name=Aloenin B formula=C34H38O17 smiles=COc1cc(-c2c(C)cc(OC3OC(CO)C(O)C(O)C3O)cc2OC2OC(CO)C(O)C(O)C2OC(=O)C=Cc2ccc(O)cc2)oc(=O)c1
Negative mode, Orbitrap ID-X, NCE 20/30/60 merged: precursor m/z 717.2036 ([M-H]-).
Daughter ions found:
BIG PEAKS (>30%) | 188.0469 [C11H8O3-] 203.0702 [C12H11O3-] 247.0608 [C13H11O5-]
MID-SIZE PEAKS (5-30%) | 145.0288 [C9H5O2-] 163.0394 [C9H7O3-] 171.0443 [C11H7O2-] 307.0821 [C15H15O7-] 321.0405
